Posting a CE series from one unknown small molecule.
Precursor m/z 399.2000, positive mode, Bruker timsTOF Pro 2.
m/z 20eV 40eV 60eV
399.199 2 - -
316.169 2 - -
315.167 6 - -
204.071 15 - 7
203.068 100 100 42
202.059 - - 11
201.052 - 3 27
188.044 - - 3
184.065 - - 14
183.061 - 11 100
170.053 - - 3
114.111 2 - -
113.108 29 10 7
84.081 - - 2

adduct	[M+H]+
fragments	203.068 C13H9F2+, 201.052 C13H7F2+, 113.108 C6H13N2+
formula	C22H24F2N4O
smiles	Cc1nnc(C(C)N2CCN(C(c3ccc(F)cc3)c3ccc(F)cc3)CC2)o1
